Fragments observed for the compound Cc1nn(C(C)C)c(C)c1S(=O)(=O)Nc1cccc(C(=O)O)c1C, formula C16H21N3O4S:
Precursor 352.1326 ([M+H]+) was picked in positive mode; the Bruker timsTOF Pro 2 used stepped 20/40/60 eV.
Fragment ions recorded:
{352.133   100.0 | 292.075   34.0 | 310.086   28.8 | 96.069   25.8 | 159.023   24.6 | 94.066   15.2 | 150.056   14.9 | 106.066   14.3 | 151.063   14.0 | 105.058   13.9 | 134.061   12.3 | 138.116   10.4 | 95.062   8.8 | 143.028   8.2 | 104.050   7.4}
CCS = 175.8
